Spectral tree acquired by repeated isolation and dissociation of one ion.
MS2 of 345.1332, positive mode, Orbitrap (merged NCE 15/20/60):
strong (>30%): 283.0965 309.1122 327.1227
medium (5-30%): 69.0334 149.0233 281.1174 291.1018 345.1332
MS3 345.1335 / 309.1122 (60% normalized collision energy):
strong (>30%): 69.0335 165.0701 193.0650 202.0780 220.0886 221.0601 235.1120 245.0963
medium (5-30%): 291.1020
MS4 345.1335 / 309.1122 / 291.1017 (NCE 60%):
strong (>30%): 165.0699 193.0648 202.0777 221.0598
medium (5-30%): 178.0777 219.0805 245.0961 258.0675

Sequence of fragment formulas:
C19H21O6+, minus H4O2 gives C19H17O4+, minus H2O gives C19H15O3+
Precursor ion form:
[M+H]+
Formula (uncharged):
C19H20O6
Identify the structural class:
Benzenoids / Tetralins
Which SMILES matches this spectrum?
CC1CC(=O)C2=C(C1)CC(O)C1(O)C2C(=O)c2cccc(O)c2C1O
Assigned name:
Elmycin A
